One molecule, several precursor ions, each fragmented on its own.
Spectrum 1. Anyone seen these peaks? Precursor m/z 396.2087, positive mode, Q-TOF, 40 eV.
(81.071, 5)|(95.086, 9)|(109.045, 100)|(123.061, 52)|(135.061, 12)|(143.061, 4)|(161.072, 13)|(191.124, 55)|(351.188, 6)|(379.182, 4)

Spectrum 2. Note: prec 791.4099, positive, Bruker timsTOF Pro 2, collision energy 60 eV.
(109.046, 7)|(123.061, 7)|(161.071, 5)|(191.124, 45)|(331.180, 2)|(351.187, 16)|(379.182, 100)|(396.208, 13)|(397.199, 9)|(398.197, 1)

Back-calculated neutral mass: 395.2014 from 396.2087 as [M+H]+; 395.2013 from 791.4099 as [2M+H]+.
{"formula": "C23H26FN3O2", "fragments": "from the [2M+H]+ precursor, 396.208 C23H27FN3O2+, 379.182 C23H24FN2O2+, 351.187 C22H24FN2O+, 191.124 C13H16F+, 123.061 C8H8F+", "smiles": "NC(=O)N1CCc2ccc(NC(=O)C3(Cc4cccc(F)c4)CCCCC3)cc21", "name": "6-{1-[(3-fluorophenyl)methyl]cyclohexaneamido}-2,3-dihydro-1H-indole-1-carboxamide"}
